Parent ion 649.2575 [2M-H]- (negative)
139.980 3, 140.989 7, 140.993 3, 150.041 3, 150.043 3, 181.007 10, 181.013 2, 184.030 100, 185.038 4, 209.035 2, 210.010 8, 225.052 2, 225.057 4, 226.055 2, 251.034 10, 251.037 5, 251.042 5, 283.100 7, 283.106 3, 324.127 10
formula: C12H19N7O2S
fragments: 225.057 C7H9N6OS-; 184.030 C5H6N5OS-; 150.043 C5H4N5O-
smiles: N(C(=O)NCCSc1nnc2nc(O)c(C)nn12)C(C)(C)C
instrument: Bruker timsTOF Pro 2
collision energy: 60 eV
ccs: 240.9
